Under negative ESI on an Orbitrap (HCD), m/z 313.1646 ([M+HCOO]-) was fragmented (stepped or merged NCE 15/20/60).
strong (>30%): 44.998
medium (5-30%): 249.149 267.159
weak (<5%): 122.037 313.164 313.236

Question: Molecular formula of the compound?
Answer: C15H24O4
Question: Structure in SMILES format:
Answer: C=C(C)C1CC(O)C(C)C12CC(O)C1(C)OC1C2O
